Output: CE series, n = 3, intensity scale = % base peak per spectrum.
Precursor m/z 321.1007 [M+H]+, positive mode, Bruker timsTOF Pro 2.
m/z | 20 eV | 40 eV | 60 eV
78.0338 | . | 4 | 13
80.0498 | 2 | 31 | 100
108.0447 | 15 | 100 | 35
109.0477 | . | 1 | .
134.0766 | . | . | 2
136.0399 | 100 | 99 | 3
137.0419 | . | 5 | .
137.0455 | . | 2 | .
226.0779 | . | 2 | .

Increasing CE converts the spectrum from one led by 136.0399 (C7H6NO2+) to one led by 80.0498 (C5H6N+).
Question: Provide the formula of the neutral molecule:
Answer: C16H17ClN2O3
Question: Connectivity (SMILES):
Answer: CC(CNC(=O)Cn1ccccc1=O)Oc1ccc(Cl)cc1
